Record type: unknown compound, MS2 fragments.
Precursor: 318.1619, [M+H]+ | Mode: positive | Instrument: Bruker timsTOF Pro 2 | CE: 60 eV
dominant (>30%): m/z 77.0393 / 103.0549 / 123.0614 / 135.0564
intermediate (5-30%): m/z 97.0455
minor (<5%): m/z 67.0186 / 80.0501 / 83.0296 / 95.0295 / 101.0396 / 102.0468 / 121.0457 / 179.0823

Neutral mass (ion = [M+H]+): 318.1619 - 1.0073 = 317.1546 Da.
Accurate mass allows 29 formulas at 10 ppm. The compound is C17H20FN3O2 (+2.1 ppm, 9 rings plus double bonds).
Candidate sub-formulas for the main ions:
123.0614 C8H8F+, loss of C9H13N3O2
121.0457 C8H6F+, loss of C9H15N3O2
97.0455 C6H6F+, loss of C11H15N3O2
Parts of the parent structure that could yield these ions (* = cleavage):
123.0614 *Cc1cc(C)ccc1F
121.0457 *Cc1cc(C)ccc1F
97.0455 *c1ccc(F)c(*)c1
It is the C17H20FN3O2 compound drawn as Cc1ccc(F)c(CNC(=O)c2n[nH]c3c2CC(C)OC3C)c1.
